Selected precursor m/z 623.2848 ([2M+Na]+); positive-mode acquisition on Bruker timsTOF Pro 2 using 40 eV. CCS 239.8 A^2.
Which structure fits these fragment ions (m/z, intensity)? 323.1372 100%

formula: C17H20N2O3
fragments: 323.1372 C17H20N2NaO3+
